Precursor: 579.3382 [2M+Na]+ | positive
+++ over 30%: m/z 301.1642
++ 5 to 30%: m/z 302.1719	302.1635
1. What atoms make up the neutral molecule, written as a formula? C14H22N4O2
2. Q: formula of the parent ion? C28H44N8NaO4+
3. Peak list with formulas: 301.1642 C14H22N4NaO2+
4. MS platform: Bruker timsTOF Pro 2
5. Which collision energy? 20 eV
6. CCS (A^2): 242.8
